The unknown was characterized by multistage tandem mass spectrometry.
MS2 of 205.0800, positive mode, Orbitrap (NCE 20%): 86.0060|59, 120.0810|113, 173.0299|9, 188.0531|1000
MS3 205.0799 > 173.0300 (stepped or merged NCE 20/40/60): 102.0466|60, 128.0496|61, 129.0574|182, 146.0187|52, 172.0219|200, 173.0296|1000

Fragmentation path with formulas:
C11H13N2S+ -(CH6N)-> C10H7NS+
Adduct	[M+H]+
Formula	C11H12N2S
Smiles	NC(Cc1ccccc1)c1nccs1
